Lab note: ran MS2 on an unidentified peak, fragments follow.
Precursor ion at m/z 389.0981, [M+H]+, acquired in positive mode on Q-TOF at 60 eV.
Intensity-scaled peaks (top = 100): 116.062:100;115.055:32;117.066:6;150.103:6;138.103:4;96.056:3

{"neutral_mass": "388.0899", "precursor_ion": "C18H22BrN4O+", "fragments": "150.103 C8H12N3+; 138.103 C7H12N3+; 116.062 C9H8+; 115.055 C9H7+", "formula": "C18H21BrN4O", "rdbe": "10", "groups": "amide; benzene ring; aryl bromide", "smiles": "O=C(NCc1nnc2n1CCCCC2)C1(c2ccccc2Br)CC1"}
